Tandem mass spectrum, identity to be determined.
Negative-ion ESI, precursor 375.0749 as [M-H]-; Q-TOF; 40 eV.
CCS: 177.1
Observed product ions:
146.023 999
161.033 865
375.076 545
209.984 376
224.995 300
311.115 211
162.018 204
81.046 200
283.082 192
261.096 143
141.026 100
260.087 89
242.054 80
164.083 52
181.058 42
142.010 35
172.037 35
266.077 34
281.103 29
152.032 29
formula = C14H15F3N4O3S
name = N-[(2R,3S)-2-(1-methyl-1H-pyrazol-4-yl)oxolan-3-yl]-6-(trifluoromethyl)pyridine-3-sulfonamide
smiles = n1(C)cc(C2OCCC2NS(=O)(=O)c2ccc(C(F)(F)F)nc2)cn1
